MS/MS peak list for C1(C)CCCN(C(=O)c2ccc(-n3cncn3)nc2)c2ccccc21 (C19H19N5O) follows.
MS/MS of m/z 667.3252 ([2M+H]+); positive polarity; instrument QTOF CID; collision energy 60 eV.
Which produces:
160.111 27 C11H14N+, 200.107 28, 307.158 382, 334.166 999 C19H20N5O+
